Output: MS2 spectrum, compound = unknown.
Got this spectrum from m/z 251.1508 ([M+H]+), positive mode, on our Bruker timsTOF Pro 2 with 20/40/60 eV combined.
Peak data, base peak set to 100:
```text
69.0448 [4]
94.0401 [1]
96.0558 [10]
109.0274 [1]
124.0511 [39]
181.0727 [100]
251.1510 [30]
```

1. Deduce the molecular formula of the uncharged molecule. C12H18N4O2
2. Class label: Organoheterocyclic compounds / Imidazopyrimidines
3. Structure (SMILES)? CC(C)CCn1cnc2c1c(=O)n(C)c(=O)n2C
4. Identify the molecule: Theophylline, 7-isopentyl-
